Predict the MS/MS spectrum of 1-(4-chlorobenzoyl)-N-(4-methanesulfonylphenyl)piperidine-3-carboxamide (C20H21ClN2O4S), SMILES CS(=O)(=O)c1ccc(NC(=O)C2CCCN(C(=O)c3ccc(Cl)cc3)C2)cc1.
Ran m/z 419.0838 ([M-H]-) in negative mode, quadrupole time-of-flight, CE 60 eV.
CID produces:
| m/z | norm. int. [%] |
| ---: | ---: |
| 91.043 | 35 |
| 107.038 | 39 |
| 111.001 | 83 |
| 118.030 | 10 |
| 153.012 | 25 |
| 154.991 | 28 |
| 155.005 | 81 |
| 170.028 | 37 |
| 180.022 | 100 |
| 340.099 | 7 |
